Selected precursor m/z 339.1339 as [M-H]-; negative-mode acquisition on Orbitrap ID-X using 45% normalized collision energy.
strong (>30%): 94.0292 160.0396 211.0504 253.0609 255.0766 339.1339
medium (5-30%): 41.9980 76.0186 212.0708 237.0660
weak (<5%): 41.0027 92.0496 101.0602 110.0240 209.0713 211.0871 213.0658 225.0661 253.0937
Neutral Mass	340.1423
Formula	C19H20N2O4
Rdbe	11
Smiles	CC(=O)c1cccc(NC(=O)c2ccc(OC3CCOCC3)nc2)c1
